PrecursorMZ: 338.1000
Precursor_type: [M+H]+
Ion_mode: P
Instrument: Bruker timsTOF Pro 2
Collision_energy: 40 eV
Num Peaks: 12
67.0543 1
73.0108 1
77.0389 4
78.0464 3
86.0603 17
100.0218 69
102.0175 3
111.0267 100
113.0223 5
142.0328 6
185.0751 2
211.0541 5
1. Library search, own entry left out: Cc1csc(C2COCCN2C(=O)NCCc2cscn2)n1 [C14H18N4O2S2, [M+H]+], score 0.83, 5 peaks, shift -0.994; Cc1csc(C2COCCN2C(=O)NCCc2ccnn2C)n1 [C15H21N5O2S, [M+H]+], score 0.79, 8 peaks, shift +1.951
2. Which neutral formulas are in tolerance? C17H14F3NO3 (+0.4 ppm), C10H20ClF3N3O2P (-1.9 ppm), C15H19N3O2S2 (+2.5 ppm), C11H23Cl2F2N3S (-9.1 ppm); 82 CHNOPSFCl formulas within 10 ppm
3. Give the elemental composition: C15H19N3O2S2
4. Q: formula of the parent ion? C15H20N3O2S2+
5. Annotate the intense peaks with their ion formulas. 211.0541 C9H11N2O2S+, 142.0328 C6H8NOS+, 111.0267 C6H7S+, 100.0218 C4H6NS+, 86.0603 C4H8NO+
6. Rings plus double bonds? 8
7. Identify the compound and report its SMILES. c1(C2COCCN2C(=O)NCc2ccc(C)s2)nc(C)cs1
